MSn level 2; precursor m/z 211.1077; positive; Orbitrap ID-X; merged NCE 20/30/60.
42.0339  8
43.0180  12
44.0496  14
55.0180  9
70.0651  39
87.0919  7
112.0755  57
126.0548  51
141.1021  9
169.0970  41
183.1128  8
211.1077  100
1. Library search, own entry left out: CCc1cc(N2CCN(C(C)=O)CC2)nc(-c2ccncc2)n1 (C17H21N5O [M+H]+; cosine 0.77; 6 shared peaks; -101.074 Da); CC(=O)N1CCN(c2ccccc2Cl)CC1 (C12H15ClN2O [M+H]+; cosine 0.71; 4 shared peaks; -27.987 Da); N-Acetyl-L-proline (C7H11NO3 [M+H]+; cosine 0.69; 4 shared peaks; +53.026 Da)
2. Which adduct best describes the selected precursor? [M+H-H2O]+
3. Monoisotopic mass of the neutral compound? 228.1110
4. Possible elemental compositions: C10H16N2O4 (-0.1 ppm), C8H18F2N2OS (+0.9 ppm), C5H17ClN6O2 (+3.7 ppm)
5. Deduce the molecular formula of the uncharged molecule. C10H16N2O4
6. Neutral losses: C2H2O (ketene) to 169.0970
7. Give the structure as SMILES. CC(=O)N1CCN(C(=O)CCC(=O)O)CC1
